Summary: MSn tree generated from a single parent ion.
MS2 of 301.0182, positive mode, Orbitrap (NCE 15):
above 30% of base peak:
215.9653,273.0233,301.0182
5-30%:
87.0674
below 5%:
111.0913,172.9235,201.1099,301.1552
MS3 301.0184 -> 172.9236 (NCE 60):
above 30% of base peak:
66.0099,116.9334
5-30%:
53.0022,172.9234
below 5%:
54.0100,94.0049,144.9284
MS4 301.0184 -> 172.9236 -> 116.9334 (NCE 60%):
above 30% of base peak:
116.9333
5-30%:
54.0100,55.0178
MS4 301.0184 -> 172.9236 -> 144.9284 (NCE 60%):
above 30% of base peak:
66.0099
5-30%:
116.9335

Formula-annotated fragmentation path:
C11H14BrN2O3+ -(C6H12N2O)-> C5H2BrO2+ -(C2O2)-> C3H2Br+
C11H14BrN2O3+ -(C6H12N2O)-> C5H2BrO2+ -(CO)-> C4H2BrO+
ADDUCT: [M+H]+
FORMULA: C11H13BrN2O3
SMILES: CCC1C(=O)NCCN1C(=O)c1ccc(Br)o1
